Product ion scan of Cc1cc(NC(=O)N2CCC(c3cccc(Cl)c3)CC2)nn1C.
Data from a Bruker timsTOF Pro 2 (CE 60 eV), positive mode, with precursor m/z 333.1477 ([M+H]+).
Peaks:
110.072 341 C5H8N3+
115.055 73 C9H7+
125.016 308 C7H6Cl+
128.063 67 C10H8+
129.071 162 C10H9+
138.067 999
151.032 65 C9H8Cl+
196.090 124 C11H15ClN+
CCS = 187.9
